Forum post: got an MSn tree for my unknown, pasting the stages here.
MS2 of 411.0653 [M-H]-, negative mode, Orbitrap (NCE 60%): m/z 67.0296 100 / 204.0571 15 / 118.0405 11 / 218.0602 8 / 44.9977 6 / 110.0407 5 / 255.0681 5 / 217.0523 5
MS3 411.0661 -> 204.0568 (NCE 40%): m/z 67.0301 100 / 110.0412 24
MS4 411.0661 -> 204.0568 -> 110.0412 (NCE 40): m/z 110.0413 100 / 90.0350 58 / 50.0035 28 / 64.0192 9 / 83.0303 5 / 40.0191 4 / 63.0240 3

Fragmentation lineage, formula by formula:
C20H13ClFN4O3- -(C7H7ClFNO3)-> C13H6N3-
1. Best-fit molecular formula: C20H14ClFN4O3
2. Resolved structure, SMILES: O=C(O)C1=CC(c2ccc(Cl)cc2)n2ncc(C(=O)Nc3ccc(F)cc3)c2N1
3. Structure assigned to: 7-(4-CHLOROPHENYL)-3-[(4-FLUOROPHENYL)CARBAMOYL]-4H,7H-PYRAZOLO[1,5-A]PYRIMIDINE-5-CARBOXYLIC ACID
